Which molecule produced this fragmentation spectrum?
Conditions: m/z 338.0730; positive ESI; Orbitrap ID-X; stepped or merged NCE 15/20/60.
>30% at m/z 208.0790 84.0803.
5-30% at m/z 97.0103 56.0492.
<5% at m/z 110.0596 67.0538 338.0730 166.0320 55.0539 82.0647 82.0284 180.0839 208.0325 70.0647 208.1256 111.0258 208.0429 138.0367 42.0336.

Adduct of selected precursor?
[M+H]+
Composition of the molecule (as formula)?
C15H16ClN3O2S
Which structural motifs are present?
amide, piperidine, thiophene, pyrimidine, aryl chloride
SMILES:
O=C(Cc1cccs1)N1CCCC(Oc2ncc(Cl)cn2)C1
